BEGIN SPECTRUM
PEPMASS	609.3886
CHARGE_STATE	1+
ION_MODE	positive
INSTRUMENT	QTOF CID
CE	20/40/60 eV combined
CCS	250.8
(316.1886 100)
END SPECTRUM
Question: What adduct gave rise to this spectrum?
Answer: [2M+Na]+
Question: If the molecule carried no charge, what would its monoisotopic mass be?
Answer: 293.1991
Question: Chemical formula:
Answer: C17H27NO3
